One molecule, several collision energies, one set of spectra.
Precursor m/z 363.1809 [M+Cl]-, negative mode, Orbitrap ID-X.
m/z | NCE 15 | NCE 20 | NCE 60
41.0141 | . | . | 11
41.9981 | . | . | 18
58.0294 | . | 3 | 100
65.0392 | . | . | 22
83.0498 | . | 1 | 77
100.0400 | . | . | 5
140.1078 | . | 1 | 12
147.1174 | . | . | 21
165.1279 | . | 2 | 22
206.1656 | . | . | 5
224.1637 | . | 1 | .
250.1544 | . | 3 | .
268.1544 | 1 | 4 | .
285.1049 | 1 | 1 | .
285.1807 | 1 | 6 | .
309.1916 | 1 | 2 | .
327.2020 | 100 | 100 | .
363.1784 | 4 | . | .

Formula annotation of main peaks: 165.1279 C11H17O-, 140.1078 C8H14NO-, 83.0498 C5H7O-, 58.0294 C2H4NO-, 41.9981 CNO-, 41.0141 CHN2-
Give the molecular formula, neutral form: C15H28N4O4
2D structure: CCC(CC)C(NC(C)=O)C1C(N=C(N)N)CC(C(=O)O)C1O
Structure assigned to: Peramivir
